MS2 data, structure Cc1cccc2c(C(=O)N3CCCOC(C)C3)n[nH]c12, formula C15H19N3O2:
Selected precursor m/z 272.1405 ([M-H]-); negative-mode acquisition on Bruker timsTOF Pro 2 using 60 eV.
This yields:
ABUNDANT (above 30% of base peak): [131.0618]
LESS ABUNDANT (5-30%): [198.0669 130.0534 130.0426]
LOW ABUNDANCE (below 5%): [159.0558 157.0759]
CCS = 166.8
